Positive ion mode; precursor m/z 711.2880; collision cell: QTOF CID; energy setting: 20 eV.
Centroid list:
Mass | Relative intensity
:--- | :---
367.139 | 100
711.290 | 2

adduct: [2M+Na]+
formula: C17H20N4O4
precursor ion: C34H40N8NaO8+
